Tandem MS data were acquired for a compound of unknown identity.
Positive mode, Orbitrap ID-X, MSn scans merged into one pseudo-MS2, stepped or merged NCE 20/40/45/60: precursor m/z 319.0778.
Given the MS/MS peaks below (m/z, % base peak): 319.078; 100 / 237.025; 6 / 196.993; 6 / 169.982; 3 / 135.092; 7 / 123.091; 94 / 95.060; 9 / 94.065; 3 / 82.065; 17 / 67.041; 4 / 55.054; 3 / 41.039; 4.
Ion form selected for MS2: [M+H]+. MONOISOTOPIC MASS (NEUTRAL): 318.0706. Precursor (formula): C15H16ClN4S+. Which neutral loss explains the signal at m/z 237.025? C4H6N2. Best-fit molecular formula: C15H15ClN4S. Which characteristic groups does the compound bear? benzene ring; imidazole; thiazole; aryl chloride. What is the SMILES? Cc1nccn1CC1CN(c2nc3ccc(Cl)cc3s2)C1. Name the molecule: 6-chloro-2-{3-[(2-methyl-1H-imidazol-1-yl)methyl]azetidin-1-yl}-1,3-benzothiazole.
